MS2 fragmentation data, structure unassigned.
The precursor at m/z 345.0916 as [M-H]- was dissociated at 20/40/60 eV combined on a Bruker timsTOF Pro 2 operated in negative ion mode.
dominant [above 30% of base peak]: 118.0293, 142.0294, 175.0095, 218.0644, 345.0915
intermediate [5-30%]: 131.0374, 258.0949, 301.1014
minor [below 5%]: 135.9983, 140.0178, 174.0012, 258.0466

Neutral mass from [M-H]-: 345.0916 + 1.0073 = 346.0989 Da.
92 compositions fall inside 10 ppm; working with C17H18N2O4S (+0.4 ppm; RDBE 10).
Fragment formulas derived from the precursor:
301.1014 C16H17N2O2S-, loss of carbon dioxide (CO2)
258.0466 C13H10N2O2S-, loss of C4H7O2
218.0644 C12H12NOS-, loss of C5H5NO3
175.0095 C9H5NOS-, loss of C8H12NO3
Product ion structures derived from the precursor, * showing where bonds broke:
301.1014 *C1(NC(=O)c2csc(-c3ccc(OC(C)C)cc3)n2)CC1
258.0466 *Oc1ccc(-c2nc(C(=O)NC3(*)CC3)cs2)cc1
218.0644 *c1csc(-c2ccc(OC(C)C)cc2)n1
175.0095 *Oc1ccc(-c2nc(*)cs2)cc1
With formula C17H18N2O4S, the structure that explains the spectrum is CC(C)Oc1ccc(-c2nc(C(=O)NC3(C(=O)O)CC3)cs2)cc1.
